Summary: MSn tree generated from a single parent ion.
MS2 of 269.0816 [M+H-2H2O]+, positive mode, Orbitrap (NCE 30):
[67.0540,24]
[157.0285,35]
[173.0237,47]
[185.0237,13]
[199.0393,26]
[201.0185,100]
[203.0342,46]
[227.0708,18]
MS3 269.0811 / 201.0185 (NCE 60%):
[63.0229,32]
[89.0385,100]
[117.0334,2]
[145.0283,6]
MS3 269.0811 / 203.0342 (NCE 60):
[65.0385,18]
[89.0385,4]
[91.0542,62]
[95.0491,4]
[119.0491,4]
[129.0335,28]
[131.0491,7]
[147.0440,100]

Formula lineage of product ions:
C16H13O4+, minus C5H8 gives C11H5O4+
C16H13O4+, minus C5H6 gives C11H7O4+
What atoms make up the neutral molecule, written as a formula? C16H16O6. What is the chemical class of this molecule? Furanocoumarins. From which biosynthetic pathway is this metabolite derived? Shikimates and Phenylpropanoids; Coumarins. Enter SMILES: CC(C)(O)C(O)COc1c2occc2cc2ccc(=O)oc12. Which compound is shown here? Heraclenol.
